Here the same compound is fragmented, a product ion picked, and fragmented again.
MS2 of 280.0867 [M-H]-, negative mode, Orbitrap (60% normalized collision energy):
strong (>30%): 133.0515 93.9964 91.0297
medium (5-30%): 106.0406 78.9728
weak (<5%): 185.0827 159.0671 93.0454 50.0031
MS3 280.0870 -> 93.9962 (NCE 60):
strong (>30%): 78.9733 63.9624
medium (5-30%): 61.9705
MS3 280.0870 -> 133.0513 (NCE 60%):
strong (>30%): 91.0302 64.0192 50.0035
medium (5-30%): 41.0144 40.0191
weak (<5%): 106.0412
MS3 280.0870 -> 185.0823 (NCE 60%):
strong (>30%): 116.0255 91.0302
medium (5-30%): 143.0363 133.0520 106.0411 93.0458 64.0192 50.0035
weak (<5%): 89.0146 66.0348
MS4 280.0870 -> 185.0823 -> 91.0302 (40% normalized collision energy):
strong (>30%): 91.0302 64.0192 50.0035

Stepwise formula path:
C11H14N5O2S- -(C10H10N4)-> CH4NO2S-
C11H14N5O2S- -(C5H9NO2S)-> C6H5N4-
C11H14N5O2S- -(CH5NO2S)-> C10H9N4-
{"formula": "C11H15N5O2S", "smiles": "CS(=O)(=O)NC1CC(Nc2ncnc3[nH]ccc23)C1"}
